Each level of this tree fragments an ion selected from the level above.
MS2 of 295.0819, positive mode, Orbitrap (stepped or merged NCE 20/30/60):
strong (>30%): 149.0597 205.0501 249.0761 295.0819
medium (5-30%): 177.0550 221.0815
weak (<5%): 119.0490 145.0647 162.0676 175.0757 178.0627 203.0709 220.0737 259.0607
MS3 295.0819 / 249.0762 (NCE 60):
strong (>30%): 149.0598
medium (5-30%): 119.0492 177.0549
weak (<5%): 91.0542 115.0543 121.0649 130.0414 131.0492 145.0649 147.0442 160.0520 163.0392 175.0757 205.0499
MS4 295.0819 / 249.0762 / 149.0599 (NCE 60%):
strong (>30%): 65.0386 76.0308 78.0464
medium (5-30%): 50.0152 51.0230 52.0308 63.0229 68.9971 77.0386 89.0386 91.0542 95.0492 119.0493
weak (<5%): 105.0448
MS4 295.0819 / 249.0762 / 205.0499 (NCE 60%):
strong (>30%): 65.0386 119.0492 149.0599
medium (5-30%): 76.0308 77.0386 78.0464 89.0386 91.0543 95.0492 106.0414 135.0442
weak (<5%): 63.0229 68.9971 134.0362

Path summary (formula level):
C14H15O7+, minus CH2O2 gives C13H13O5+, minus C4H4O3 gives C9H9O2+
C14H15O7+, minus CH2O2 gives C13H13O5+, minus C2H4O gives C11H9O4+
What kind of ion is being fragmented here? [M+H]+
Elemental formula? C14H14O7
What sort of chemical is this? Phenylpropanoids and polyketides > Isocoumarins and derivatives
2D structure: COc1cc(OC)c2c(=O)oc(CC(O)C(=O)O)cc2c1
Compound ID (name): 3-(6,8-Dimethoxy-1-oxoisochromen-3-yl)-2-hydroxypropanoic acid
